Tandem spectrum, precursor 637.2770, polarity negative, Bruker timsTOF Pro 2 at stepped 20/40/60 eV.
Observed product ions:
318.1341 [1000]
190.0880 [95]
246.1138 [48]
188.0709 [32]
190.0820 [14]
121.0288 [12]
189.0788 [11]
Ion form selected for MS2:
[2M-H]-
Proposed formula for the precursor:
C34H41N2O10-
Proposed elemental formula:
C17H21NO5
Unsaturation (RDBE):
8
Please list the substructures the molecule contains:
carboxylic acid, amide, benzene ring, pyrrolidine
Give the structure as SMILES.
O=C(O)C1CCCN1C(=O)c1cccc(OCC2CCCO2)c1
Common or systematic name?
1-{3-[(oxolan-2-yl)methoxy]benzoyl}pyrrolidine-2-carboxylic acid
